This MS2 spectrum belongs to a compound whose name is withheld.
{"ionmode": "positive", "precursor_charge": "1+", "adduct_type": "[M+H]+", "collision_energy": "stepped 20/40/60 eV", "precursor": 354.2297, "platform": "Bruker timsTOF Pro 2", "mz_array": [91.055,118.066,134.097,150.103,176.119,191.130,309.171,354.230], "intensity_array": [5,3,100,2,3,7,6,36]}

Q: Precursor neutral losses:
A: C2H7N (dimethylamine or ethylamine) to 309.171
Q: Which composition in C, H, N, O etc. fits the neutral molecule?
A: C20H27N5O
Q: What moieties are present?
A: amide, tertiary amine, benzene ring
Q: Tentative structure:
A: Cc1ccc(N2CCCN(C(=O)C(c3ccccc3)N(C)C)CC2)nn1
Q: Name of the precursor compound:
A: 2-(dimethylamino)-1-[4-(6-methylpyridazin-3-yl)-1,4-diazepan-1-yl]-2-phenylethan-1-one
